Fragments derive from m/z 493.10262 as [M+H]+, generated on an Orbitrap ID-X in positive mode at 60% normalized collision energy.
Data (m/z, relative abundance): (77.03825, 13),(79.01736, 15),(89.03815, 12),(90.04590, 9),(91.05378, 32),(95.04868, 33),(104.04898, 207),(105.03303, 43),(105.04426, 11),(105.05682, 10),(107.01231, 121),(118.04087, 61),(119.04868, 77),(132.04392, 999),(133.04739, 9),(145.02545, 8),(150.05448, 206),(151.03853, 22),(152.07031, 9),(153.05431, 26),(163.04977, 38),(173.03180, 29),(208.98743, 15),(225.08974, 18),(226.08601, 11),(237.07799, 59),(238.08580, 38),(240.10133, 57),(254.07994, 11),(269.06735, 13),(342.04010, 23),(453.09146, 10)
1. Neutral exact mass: 492.0967
2. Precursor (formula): C23H20F3N2O5S+
3. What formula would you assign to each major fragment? 150.05448 C8H8NO2+, 132.04392 C8H6NO+, 104.04898 C7H6N+
4. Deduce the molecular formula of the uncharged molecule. C23H19F3N2O5S
5. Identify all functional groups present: amide, sulfonamide, benzene ring, trifluoromethyl
6. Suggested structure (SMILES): O=C(Nc1ccc2c(c1)OCCO2)c1ccc(CNS(=O)(=O)c2cccc(C(F)(F)F)c2)cc1
